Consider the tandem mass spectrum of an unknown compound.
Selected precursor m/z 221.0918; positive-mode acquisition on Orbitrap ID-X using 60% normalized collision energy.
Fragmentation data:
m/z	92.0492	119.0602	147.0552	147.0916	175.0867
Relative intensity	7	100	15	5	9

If [M+H]+ is correct, the neutral compound is 221.0918 - 1.0073 = 220.0845 Da.
4 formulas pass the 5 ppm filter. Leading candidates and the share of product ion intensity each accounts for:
C9H14F2N2S -0.2 ppm, 5%
C11H12N2O3 -1.2 ppm, 100%
C6H13ClN6O +2.7 ppm, 11%
The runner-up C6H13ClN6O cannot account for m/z 119.0602, which C11H12N2O3 explains as C7H7N2+.
Formula C11H12N2O3 matches the most product ion signal (-1.2 ppm, 7 rings plus double bonds).
How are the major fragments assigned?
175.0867 C10H11N2O+, loss of formic acid (or H2O + CO) (CH2O2)
147.0916 C9H11N2+, loss of C2H2O3
147.0552 C8H7N2O+, loss of C3H6O2
119.0602 C7H7N2+, loss of C4H6O3
Cleaved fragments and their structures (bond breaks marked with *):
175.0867 *Cn1c(=O)n(CC)c2ccccc21
Record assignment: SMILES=CCn1c(=O)n(CC(=O)O)c2ccccc21; formula=C11H12N2O3
